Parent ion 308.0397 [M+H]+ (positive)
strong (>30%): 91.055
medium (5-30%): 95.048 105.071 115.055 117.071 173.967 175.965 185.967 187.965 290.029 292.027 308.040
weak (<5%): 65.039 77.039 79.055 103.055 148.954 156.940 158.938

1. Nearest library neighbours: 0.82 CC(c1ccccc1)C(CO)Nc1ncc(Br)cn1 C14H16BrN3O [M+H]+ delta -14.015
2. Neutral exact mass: 307.0320
3. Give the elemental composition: C13H14BrN3O
4. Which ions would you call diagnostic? 91.055 = benzyl/tropylium
5. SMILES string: OCC(Cc1ccccc1)Nc1ncc(Br)cn1
6. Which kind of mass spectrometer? Bruker timsTOF Pro 2
7. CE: 20/40/60 eV combined
8. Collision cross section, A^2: 160.3
